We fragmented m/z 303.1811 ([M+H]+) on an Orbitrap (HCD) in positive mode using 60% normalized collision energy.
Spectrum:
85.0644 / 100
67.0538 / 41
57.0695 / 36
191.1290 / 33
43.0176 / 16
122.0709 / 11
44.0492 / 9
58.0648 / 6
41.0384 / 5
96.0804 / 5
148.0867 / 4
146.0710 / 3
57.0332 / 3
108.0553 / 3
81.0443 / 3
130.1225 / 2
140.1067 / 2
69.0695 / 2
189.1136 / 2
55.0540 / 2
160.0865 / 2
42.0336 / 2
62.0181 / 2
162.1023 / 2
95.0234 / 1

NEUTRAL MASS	302.1743
PRECURSOR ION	C16H23N4O2+
FRAGMENTS	191.1290 C10H15N4+, 122.0709 C6H8N3+, 85.0644 C5H9O+, 67.0538 C5H7+, 58.0648 C3H8N+, 57.0695 C4H9+, 44.0492 C2H6N+, 43.0176 C2H3O+
DIAGNOSTIC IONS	57.0695 = butyl cation
FORMULA	C16H22N4O2
RDBE	8
GROUPS	amide; aniline nitrogen; pyrrolidine; pyrimidine
SMILES	O=C(C1CCCCO1)N1CC2CN(c3ncccn3)CC2C1
NAME	2-[5-(oxane-2-carbonyl)-octahydropyrrolo[3,4-c]pyrrol-2-yl]pyrimidine
